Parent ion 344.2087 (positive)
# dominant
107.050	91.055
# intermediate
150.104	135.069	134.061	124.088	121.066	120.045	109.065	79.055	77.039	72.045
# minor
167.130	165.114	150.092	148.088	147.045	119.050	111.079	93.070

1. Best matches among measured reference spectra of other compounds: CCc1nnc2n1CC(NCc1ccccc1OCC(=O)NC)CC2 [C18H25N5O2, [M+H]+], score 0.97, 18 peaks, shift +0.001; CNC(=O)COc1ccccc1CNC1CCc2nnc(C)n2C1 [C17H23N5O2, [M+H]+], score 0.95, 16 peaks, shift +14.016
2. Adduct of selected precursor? [M+H]+
3. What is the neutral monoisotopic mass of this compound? 343.2008
4. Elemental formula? C18H25N5O2
5. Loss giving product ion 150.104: C10H14N2O2
6. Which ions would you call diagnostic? 91.055 = benzyl/tropylium; 77.039 = phenyl
7. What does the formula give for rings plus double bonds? 9
8. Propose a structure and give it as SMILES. CCc1nc2n(n1)CC(NCc1ccccc1OCC(=O)NC)CC2
9. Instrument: Bruker timsTOF Pro 2
10. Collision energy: 60 eV
11. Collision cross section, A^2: 178.2
